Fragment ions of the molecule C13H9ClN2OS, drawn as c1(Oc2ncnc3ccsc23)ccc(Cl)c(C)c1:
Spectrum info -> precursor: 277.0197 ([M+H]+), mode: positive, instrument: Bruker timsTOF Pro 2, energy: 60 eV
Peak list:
strong (>30%): 70.9951 89.0389 [C7H5+] 98.0062 99.0010 125.0158 [C7H6Cl+] 126.0013
medium (5-30%): 72.9843 135.9858 [C6H2NOS+] 153.0131
weak (<5%): 63.0230 71.9913 110.0060 135.0017 [C6H3N2S+]
CCS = 162.4
